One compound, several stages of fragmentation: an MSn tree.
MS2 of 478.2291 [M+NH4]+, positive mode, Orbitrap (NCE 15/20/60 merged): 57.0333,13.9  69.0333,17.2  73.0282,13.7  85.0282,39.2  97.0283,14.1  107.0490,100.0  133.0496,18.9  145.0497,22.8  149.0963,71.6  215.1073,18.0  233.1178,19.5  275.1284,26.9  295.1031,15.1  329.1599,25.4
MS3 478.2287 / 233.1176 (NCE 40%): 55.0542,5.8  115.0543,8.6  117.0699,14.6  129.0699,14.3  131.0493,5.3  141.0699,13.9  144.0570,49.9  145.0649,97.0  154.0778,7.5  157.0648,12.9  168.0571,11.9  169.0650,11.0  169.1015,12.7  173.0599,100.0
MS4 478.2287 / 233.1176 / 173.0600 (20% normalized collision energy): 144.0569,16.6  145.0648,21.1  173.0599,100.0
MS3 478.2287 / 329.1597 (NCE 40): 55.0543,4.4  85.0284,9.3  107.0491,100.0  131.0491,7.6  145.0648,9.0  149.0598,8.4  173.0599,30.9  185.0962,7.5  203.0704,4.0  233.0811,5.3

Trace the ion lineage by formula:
C21H36NO11+, minus C7H19NO8 gives C14H17O3+, minus C3H8O gives C11H9O2+
C21H36NO11+, minus C5H11NO4 gives C16H25O7+
Question: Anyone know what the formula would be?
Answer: C21H32O11
Question: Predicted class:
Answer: Fatty acyl glycosides
Question: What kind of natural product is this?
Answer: Shikimates and Phenylpropanoids; Phenylethanoids (C6-C2); Phenylethanoids
Question: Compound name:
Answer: 6''-Arabinosylrhododendrin
Question: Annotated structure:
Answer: CC(CCc1ccc(O)cc1)OC1OC(COC2OC(CO)C(O)C2O)C(O)C(O)C1O
Question: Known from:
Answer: Betula platyphylla, Betula pendula
